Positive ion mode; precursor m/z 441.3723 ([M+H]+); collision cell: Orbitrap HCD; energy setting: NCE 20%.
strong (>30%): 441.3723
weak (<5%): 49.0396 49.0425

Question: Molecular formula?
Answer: C30H48O2
